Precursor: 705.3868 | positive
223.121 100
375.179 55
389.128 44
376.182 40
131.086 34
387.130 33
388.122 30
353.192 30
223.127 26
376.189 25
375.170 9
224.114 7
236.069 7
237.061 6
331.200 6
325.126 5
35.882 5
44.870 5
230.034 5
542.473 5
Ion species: [2M+H]+
Calc. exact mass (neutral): 352.1899
Q: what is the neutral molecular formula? C20H24N4O2
What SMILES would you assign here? O=C(c1cn(C2CCOC2)nn1)N(C1CC1)C1CCCc2ccccc21
Which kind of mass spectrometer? Bruker timsTOF Pro 2
Collision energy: 40 eV
CCS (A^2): 253.0
